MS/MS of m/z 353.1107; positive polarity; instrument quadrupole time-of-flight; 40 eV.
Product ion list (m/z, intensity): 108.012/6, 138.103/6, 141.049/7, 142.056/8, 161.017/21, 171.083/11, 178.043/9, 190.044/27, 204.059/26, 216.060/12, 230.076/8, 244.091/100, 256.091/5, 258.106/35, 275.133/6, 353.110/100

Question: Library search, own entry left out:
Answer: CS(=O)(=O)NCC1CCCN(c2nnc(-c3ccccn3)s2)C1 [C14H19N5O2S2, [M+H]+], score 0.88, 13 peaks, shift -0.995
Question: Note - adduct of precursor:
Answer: [M+H]+
Question: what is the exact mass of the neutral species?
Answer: 352.1028
Question: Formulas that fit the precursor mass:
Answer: C15H26ClO3PS (+1.5 ppm), C15H20N4O2S2 (+1.9 ppm), C13H25N2O3PS2 (-2.8 ppm), C12H24ClF3N2S2 (+3.6 ppm), C16H23Cl2FO3 (+7.4 ppm); 108 CHNOPSFCl formulas within 10 ppm
Question: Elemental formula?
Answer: C15H20N4O2S2
Question: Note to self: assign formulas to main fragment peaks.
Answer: 258.106 C14H16N3S+, 244.091 C13H14N3S+, 204.059 C10H10N3S+, 190.044 C9H8N3S+, 161.017 C8H5N2S+
Question: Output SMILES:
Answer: CS(=O)(=O)NCC1CCCN(c2nnc(-c3ccccc3)s2)C1
